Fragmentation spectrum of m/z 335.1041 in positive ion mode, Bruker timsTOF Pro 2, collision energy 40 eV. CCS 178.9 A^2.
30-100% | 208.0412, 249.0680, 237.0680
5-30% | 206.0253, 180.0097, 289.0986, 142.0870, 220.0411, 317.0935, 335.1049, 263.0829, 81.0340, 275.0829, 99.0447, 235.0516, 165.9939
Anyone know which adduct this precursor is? [M+H]+. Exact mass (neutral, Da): 334.0963. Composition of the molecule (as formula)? C14H17F3N2O2S. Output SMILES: O=C(O)C1CC1CN1CCCC(c2nc(C(F)(F)F)cs2)C1.
